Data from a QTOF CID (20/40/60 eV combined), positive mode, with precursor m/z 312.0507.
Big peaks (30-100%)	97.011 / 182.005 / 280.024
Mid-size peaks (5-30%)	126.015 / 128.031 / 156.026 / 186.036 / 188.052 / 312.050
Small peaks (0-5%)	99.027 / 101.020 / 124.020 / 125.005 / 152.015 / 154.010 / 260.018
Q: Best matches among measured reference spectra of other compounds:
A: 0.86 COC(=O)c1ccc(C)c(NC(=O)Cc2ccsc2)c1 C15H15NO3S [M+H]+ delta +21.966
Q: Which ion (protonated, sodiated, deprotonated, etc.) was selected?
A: [M+H]+
Q: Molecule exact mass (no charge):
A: 311.0428
Q: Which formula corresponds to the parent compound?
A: C14H11F2NO3S
Q: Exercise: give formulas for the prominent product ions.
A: 280.024 C13H8F2NO2S+, 188.052 C8H8F2NO2+, 182.005 C8H2F2NO2+, 126.015 C6H2F2N+, 97.011 C5H5S+
Q: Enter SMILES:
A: c1(F)cc(F)c(C(=O)OC)cc1NC(=O)Cc1ccsc1
